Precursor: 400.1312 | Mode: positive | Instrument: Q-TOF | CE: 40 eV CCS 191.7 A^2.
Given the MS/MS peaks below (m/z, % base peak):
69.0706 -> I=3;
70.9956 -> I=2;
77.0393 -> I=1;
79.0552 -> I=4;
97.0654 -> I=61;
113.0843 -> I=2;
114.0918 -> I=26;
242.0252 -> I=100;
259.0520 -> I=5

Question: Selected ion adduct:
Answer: [M+H]+
Question: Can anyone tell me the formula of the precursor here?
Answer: C18H21F3N3O2S+
Question: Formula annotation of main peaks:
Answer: 259.0520 C11H10F3N2S+; 242.0252 C11H7F3NS+; 114.0918 C6H12NO+; 97.0654 C6H9O+; 69.0706 C5H9+
Question: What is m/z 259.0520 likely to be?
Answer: C11H10F3N2S+
Question: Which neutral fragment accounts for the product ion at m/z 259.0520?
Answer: C7H11NO2
Question: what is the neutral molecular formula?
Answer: C18H20F3N3O2S
Question: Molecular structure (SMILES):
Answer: NC(C(=O)NCc1csc(-c2ccc(C(F)(F)F)cc2)n1)C1CCCCO1
